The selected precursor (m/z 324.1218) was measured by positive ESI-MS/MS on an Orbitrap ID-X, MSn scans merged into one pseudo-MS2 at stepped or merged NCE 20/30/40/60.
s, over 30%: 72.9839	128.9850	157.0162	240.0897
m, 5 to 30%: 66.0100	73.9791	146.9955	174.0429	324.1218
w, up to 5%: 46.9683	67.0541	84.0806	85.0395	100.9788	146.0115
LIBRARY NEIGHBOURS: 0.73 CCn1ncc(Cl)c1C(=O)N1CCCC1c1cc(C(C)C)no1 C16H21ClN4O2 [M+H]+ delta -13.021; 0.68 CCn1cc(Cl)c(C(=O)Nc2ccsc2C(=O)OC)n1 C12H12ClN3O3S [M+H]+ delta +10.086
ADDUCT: [M+H]+
FORMULA: C14H18ClN5O2
PRECURSOR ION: C14H19ClN5O2+
FRAGMENTS: 240.0897 C11H15ClN3O+; 157.0162 C6H6ClN2O+; 128.9850 C4H2ClN2O+
SMILES: CCn1ncc(Cl)c1C(=O)NC1CCCC1Oc1cn[nH]c1
